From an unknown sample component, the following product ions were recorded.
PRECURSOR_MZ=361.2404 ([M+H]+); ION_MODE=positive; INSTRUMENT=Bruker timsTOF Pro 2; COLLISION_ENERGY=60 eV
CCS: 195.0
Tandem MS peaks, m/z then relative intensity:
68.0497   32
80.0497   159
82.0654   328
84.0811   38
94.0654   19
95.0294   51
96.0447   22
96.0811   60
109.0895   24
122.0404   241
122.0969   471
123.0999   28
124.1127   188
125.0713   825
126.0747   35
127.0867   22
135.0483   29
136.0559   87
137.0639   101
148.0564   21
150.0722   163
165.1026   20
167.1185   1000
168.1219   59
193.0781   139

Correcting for [M+H]+, the parent compound comes out at 361.2404 - 1.0073 = 360.2331 Da.
Candidates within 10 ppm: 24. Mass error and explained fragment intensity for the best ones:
C17H30F2N4O2 -1.6 ppm, 81%
C20H29FN4O +1.6 ppm, 97%
C18H34FN2O2P -3.0 ppm, 81%
C15H32N6O2S +6.6 ppm, 88%
C17H33FN4OS -7.7 ppm, 82%
m/z 95.0294 fits C6H4F+ from C20H29FN4O but has no sub-formula in C15H32N6O2S.
The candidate C20H29FN4O wins on explained fragment intensity; error +1.6 ppm, RDBE 8.
The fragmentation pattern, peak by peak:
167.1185 C9H15N2O+, loss of C11H15FN2
125.0713 C6H9N2O+, loss of C14H21FN2
122.0969 C8H12N+, loss of C12H18FN3O
122.0404 C7H5FN+, loss of C13H25N3O
82.0654 C5H8N+, loss of C15H22FN3O
Cleaved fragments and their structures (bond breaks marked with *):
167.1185 *C(=O)NCC1CCN(C2CC2)C1
122.0969 *CC1CCN(C2CC2)C1
122.0404 *C(*)Nc1ccc(F)cc1
Identified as O=C(NCC1CCN(C2CC2)C1)N1CCC(Nc2ccc(F)cc2)CC1 (molecular formula C20H29FN4O).
